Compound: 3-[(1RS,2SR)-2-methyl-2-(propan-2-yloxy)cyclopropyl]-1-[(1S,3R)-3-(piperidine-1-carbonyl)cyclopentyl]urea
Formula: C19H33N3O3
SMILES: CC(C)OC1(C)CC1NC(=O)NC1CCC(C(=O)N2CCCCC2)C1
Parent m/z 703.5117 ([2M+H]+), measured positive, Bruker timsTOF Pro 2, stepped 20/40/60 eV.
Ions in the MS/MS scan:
223.145 = 100 = C12H19N2O2+; 352.260 = 83 = C19H34N3O3+; 130.123 = 21 = C7H16NO+; 180.139 = 8 = C11H18NO+; 71.049 = 6 = C4H7O+; 207.113 = 5 = C11H15N2O2+; 197.165 = 4 = C11H21N2O+; 292.203 = 4 = C16H26N3O2+; 113.097 = 2 = C7H13O+; 86.097 = 2 = C5H12N+
CCS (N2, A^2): 288.2
